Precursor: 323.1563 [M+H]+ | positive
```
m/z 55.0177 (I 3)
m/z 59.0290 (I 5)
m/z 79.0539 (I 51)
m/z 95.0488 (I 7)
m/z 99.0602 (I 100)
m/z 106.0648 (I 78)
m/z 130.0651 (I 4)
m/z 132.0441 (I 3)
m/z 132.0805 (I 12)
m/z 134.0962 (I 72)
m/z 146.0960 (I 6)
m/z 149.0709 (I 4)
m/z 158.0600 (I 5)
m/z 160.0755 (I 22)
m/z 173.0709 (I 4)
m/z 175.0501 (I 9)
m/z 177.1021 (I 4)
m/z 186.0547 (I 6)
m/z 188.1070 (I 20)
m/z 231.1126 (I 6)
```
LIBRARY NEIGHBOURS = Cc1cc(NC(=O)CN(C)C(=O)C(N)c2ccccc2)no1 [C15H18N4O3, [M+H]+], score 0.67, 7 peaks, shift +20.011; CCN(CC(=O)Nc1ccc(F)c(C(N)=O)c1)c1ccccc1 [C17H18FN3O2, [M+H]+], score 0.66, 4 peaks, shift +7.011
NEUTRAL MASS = 322.1493
CANDIDATE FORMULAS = C22H23Cl (+0.6 ppm), C17H20F2N2O2 (-0.8 ppm), C12H23F5N2S (-3.7 ppm), C10H17F3N8O (+4.0 ppm); 22 CHNOPSFCl formulas within 5 ppm
FORMULA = C17H20F2N2O2
SMILES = NC(=O)c1cccc2c1CCCN2C(=O)C1CCC(F)(F)CC1
INSTRUMENT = Orbitrap ID-X
COLLISION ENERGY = 60% (normalized)
